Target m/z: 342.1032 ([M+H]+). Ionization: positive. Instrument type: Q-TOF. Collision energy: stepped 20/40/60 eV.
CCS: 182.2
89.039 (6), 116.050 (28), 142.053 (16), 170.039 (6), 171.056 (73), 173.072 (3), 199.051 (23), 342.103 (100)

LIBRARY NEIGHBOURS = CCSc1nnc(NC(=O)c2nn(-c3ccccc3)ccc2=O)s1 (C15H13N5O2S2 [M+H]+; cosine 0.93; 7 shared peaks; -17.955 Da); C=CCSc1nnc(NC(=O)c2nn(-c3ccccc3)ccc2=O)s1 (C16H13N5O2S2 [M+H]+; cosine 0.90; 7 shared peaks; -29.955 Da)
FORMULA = C16H15N5O2S
FRAGMENTS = 199.051 C11H7N2O2+; 171.056 C10H7N2O+; 142.053 C9H6N2+
SMILES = CCCc1nnc(NC(=O)c2nn(-c3ccccc3)ccc2=O)s1
